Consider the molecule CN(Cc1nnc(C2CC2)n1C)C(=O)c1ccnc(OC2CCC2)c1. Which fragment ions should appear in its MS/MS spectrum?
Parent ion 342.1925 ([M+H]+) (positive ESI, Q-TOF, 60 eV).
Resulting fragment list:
> 176.071:8 "C10H10NO2+"
> 148.040:10 "C8H6NO2+"
> 136.087:39 "C7H10N3+"
> 135.079:11
> 134.072:11 "C7H8N3+"
> 124.088:33 "C6H10N3+"
> 122.024:100 "C6H4NO2+"
> 94.029:78 "C5H4NO+"
> 82.066:49
> 78.034:9 "C5H4N+"
> 68.050:25 "C4H6N+"
> 66.034:16 "C4H4N+"
Ion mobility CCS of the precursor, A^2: 194.2
